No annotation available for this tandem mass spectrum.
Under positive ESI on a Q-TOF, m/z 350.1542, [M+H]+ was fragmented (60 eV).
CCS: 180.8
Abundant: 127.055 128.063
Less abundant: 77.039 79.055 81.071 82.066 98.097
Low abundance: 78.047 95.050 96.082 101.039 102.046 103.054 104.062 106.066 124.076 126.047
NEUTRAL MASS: 349.1460
PRECURSOR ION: C17H24N3O3S+
DIAGNOSTIC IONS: 77.039 = phenyl
FORMULA: C17H23N3O3S
SMILES: C#CCC(NC(=O)N1CCC(CS(N)(=O)=O)CC1)c1ccccc1
NAME: N-(1-phenylbut-3-yn-1-yl)-4-(sulfamoylmethyl)piperidine-1-carboxamide
